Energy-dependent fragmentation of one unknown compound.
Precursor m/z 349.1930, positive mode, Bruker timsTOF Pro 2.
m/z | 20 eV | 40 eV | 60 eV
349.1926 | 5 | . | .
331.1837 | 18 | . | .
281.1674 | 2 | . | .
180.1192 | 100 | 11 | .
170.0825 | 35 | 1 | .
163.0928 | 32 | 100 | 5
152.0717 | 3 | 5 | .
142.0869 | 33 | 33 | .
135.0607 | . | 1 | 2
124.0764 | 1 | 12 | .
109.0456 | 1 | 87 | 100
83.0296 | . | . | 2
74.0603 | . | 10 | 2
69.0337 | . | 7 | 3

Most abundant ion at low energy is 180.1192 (C11H15FN+); at high energy it is 109.0456 (C7H6F+).
adduct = [M+H]+
fragments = 331.1837 C19H24FN2O2+, 180.1192 C11H15FN+, 170.0825 C8H12NO3+, 163.0928 C11H12F+, 142.0869 C7H12NO2+, 109.0456 C7H6F+, 74.0603 C3H8NO+
formula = C19H25FN2O3
smiles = CC(O)C(NC(=O)C1CC1)C(=O)NC1CCCC1c1ccc(F)cc1
